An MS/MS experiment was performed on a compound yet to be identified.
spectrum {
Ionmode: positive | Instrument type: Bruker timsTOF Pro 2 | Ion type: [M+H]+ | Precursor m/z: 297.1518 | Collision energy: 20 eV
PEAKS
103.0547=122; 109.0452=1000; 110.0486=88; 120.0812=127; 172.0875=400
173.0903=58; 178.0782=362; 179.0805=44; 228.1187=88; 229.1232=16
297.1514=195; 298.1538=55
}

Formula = C17H17FN4
Smiles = Fc1ccc(CNC(Cn2cncn2)c2ccccc2)cc1
